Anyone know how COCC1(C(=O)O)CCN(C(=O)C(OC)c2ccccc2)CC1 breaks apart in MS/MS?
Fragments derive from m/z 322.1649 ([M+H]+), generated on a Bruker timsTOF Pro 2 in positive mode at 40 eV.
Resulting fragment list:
262.1447 100
186.1285 9
172.1128 3
157.1016 4
140.0711 11
122.0608 6
94.0658 5
91.0550 13
CCS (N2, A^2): 170.3
